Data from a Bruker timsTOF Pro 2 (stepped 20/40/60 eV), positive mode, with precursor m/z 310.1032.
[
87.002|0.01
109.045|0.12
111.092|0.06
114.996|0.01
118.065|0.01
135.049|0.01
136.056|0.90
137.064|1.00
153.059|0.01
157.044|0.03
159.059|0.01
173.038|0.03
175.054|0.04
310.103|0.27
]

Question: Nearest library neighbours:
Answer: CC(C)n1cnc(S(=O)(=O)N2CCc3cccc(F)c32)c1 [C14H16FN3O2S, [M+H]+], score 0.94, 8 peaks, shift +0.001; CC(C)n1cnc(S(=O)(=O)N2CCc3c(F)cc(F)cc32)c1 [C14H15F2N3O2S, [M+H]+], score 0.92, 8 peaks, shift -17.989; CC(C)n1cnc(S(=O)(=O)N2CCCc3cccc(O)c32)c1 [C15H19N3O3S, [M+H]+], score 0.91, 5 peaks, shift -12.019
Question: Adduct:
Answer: [M+H]+
Question: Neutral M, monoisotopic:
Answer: 309.0947
Question: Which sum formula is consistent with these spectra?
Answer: C14H16FN3O2S
Question: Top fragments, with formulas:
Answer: 136.056 C8H7FN+; 111.092 C6H11N2+; 109.045 C7H6F+
Question: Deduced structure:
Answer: CC(C)n1cnc(S(=O)(=O)N2CCc3c(F)cccc32)c1
Question: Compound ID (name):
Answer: 4-fluoro-1-{[1-(propan-2-yl)-1H-imidazol-4-yl]sulfonyl}-2,3-dihydro-1H-indole
